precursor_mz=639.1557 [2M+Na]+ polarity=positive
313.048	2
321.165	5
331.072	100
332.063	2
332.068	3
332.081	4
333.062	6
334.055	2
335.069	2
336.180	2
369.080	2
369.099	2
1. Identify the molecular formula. C14H16N2O4S
2. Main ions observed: 331.072 C14H16N2NaO4S+
3. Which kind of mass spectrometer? Bruker timsTOF Pro 2
4. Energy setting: stepped 20/40/60 eV
5. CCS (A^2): 243.0
